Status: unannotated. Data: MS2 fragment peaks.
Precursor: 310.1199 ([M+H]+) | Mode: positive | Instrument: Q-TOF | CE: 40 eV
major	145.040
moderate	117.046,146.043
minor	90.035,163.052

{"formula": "C17H15N3O3", "name": "2-phenyl-3-({pyrazolo[1,5-a]pyridin-3-yl}formamido)propanoic acid", "smiles": "O=C(NCC(C(=O)O)c1ccccc1)c1cnn2ccccc12"}
